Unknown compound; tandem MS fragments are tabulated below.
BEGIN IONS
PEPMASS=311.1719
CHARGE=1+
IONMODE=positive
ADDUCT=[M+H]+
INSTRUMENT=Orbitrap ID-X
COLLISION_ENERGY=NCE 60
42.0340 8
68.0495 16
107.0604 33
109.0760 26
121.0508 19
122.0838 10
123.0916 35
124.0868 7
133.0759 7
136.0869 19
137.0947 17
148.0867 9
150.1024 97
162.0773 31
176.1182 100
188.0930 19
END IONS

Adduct [M+H]+ -> M = 311.1719 - 1.0073 = 310.1646 Da
Candidates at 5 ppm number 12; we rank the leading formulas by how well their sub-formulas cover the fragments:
C15H18N8 -2.6 ppm, 100%
C14H22N4O4 +1.7 ppm, 89%
C7H19F5N8 -2.1 ppm, 32%
With C15H18N8, the peak at m/z 162.0773 becomes C7H8N5+; with C14H22N4O4 it stays unassigned.
The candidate C15H18N8 wins on explained fragment intensity; error -2.6 ppm, RDBE 11.
Sub-formulas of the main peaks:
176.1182 C10H14N3+, loss of C5H5N5
162.0773 C7H8N5+, loss of C8H11N3
150.1024 C8H12N3+, loss of C7H7N5
109.0760 C6H9N2+, loss of C9H10N6
107.0604 C6H7N2+, loss of C9H12N6
Substructure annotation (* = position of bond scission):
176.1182 *CCN(CC*)c1cc(C)nc(C)n1
109.0760 *c1cc(C)nc(C)n1
107.0604 *c1cc(C)nc(C)n1
The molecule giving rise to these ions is Cc1cc(N2CCN(c3ccc4nncn4n3)CC2)nc(C)n1 (C15H18N8).
